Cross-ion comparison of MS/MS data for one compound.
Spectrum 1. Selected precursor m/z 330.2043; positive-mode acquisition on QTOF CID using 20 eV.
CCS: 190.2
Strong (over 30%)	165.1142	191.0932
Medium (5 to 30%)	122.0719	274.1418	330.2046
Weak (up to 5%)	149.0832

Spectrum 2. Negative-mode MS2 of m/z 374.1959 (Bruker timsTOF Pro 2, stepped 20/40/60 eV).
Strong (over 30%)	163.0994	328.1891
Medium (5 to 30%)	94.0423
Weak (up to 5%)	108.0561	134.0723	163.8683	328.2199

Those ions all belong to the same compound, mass 329.1970 from 330.2043 as [M+H]+, 329.1977 from 374.1959 as [M+HCOO]-.
Q: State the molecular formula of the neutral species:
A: C16H23N7O
Q: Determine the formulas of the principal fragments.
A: from the [M+H]+ precursor, 274.1418 C12H16N7O+, 191.0932 C9H11N4O+, 165.1142 C8H13N4+, 122.0719 C6H8N3+
Q: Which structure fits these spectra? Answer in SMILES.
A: CC(C)(C)n1cc(NC(=O)N2CCN(c3ncccn3)CC2)cn1
